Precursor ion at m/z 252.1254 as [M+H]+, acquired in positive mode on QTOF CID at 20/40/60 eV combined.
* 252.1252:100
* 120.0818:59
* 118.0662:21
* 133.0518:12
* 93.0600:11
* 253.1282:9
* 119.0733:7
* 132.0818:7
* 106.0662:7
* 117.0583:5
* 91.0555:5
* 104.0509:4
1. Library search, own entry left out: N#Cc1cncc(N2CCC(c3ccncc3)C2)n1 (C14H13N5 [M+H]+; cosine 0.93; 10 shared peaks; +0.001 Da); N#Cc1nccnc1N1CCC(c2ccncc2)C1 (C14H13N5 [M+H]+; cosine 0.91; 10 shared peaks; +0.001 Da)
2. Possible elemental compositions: C13H18ClN3 (-3.2 ppm), C14H13N5 (+4.1 ppm), C10H18FNO5 (+4.9 ppm); 11 CHNOPSFCl formulas within 10 ppm
3. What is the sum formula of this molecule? C14H13N5
4. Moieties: nitrile; pyridine; pyrrolidine
5. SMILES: N#Cc1cnc(N2CCC(c3ccncc3)C2)cn1
